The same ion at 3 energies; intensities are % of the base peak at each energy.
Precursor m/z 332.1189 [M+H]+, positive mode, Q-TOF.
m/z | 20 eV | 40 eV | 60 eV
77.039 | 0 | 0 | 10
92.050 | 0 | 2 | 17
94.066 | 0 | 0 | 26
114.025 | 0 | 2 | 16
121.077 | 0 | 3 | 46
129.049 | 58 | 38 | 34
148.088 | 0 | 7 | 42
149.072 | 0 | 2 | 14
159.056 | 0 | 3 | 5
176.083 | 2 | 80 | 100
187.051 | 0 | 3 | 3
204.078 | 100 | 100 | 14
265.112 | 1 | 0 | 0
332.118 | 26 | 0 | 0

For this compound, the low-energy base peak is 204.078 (C10H10N3O2+) and the high-energy base peak is 176.083 (C9H10N3O+).
1. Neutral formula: C15H17N5O2S
2. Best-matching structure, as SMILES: CCc1csc(NC(=O)Cc2c(C)nc3cc(=O)[nH]n3c2C)n1
